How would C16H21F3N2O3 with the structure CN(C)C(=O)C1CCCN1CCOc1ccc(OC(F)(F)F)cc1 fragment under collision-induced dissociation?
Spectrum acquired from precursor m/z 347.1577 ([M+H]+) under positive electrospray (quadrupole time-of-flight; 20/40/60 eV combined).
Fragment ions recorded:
high (> 30 %): 274.106 [C13H15F3NO2+]. mid (5–30 %): 96.082 [C6H10N+], 97.089 [C6H11N+], 347.159 [C16H22F3N2O3+]. low (≤ 5 %): 82.066 [C5H8N+], 205.048 [C9H8F3O2+].
